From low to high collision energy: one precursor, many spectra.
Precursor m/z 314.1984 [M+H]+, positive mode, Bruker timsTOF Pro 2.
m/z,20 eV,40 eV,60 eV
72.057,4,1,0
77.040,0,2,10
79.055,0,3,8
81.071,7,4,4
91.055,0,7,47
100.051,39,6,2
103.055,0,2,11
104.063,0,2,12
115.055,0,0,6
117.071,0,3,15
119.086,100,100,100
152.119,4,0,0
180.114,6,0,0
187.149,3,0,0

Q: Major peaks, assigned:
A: 119.086 C9H11+; 117.071 C9H9+; 104.063 C8H8+; 103.055 C8H7+; 91.055 C7H7+; 77.040 C6H5+
Q: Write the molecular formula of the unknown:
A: C17H23N5O
Q: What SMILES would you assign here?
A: Cc1ccc(C2(CNC(=O)Cn3cnnn3)CCCC2)c(C)c1
